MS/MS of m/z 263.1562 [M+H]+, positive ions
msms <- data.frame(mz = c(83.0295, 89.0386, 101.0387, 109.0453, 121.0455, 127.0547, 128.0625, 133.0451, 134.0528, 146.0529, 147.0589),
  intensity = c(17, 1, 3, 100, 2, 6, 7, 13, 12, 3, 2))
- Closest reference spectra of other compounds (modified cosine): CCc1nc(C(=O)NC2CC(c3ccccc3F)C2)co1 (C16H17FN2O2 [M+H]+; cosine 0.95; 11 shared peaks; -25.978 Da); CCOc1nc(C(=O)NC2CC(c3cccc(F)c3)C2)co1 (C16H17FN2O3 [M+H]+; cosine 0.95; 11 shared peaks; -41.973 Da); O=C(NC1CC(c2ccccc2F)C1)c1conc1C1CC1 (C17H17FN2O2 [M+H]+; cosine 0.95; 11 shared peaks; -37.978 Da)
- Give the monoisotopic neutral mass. 262.1481
- Candidate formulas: C12H20F2N2O2 (-1.4 ppm), C15H19FN2O (+3.0 ppm), C8H16F2N8 (+8.9 ppm); 11 CHNOPSFCl formulas within 10 ppm
- Identify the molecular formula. C15H19FN2O
- Give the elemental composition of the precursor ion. C15H20FN2O+
- Fragment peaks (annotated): 134.0528 C9H7F+, 133.0451 C9H6F+, 128.0625 C10H8+, 127.0547 C10H7+, 109.0453 C7H6F+
- Propose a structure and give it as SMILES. NC(=O)C1CCN(CC2CC2c2ccc(F)cc2)C1
- Best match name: 1-{[2-(4-fluorophenyl)cyclopropyl]methyl}pyrrolidine-3-carboxamide
- Instrument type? Bruker timsTOF Pro 2
- Collision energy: 60 eV
- CCS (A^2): 163.4
